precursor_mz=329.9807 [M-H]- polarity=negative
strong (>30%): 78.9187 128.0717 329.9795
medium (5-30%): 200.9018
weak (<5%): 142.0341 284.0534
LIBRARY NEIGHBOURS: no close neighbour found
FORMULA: C12H14BrNO3S
FRAGMENTS: 200.9018 C6H2BrOS-, 128.0717 C6H10NO2-, 78.9187 Br-
DIAGNOSTIC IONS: 78.9187 = bromide
SMILES: O=C(O)C1CCN(C(=O)Cc2ccc(Br)s2)CC1
INSTRUMENT: Bruker timsTOF Pro 2
COLLISION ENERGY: stepped 20/40/60 eV
CCS: 174.8
